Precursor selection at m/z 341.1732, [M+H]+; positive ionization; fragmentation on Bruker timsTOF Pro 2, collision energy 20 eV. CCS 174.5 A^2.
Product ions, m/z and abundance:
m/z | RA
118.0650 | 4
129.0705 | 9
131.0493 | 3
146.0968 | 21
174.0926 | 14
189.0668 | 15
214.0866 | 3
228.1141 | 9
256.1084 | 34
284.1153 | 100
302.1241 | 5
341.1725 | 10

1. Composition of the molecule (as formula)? C17H20N6O2
2. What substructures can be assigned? amide, benzene ring
3. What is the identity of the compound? N-cyclopropyl-4-{[N-cyclopropyl-2-(1H-1,2,3,4-tetrazol-1-yl)acetamido]methyl}benzamide
4. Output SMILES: O=C(NC1CC1)c1ccc(CN(C(=O)Cn2cnnn2)C2CC2)cc1
